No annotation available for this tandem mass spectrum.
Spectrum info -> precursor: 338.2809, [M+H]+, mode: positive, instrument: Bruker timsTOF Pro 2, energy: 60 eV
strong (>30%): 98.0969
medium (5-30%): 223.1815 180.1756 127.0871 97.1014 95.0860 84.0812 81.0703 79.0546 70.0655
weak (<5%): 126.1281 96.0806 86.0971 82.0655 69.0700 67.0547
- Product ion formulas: 180.1756 C12H22N+, 127.0871 C6H11N2O+, 98.0969 C6H12N+, 97.1014 C7H13+, 95.0860 C7H11+, 84.0812 C5H10N+, 81.0703 C6H9+, 70.0655 C4H8N+
- Neutral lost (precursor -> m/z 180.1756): C7H14N2O2
- Which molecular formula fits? C19H35N3O2
- Anyone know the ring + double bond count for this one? 4
- functional_groups: alcohol; tertiary amine; urea; piperidine
- Inferred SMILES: C(O)C1(NC(=O)NC2CCN(CC3CCCCC3)CC2)CCCC1
- Molecule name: 1-[1-(cyclohexylmethyl)piperidin-4-yl]-3-[1-(hydroxymethyl)cyclopentyl]urea
